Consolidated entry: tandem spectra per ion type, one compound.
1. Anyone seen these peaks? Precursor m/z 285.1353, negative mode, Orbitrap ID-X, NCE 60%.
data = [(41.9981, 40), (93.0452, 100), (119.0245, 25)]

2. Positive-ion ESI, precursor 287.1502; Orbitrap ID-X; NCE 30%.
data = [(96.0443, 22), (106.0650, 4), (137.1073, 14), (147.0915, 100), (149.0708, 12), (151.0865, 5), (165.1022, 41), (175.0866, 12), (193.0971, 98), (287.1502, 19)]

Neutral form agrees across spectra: 286.1426 from 285.1353 as [M-H]-; 286.1429 from 287.1502 as [M+H]+.
{"formula": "C15H18N4O2", "fragments": "from the [M+H]+ precursor, 193.0971 C10H13N2O2+; 175.0866 C10H11N2O+; 165.1022 C9H13N2O+; 147.0915 C9H11N2+; 137.1073 C8H13N2+", "smiles": "O=C(Nc1ccncc1)c1cn(C)nc1C1CCOCC1"}
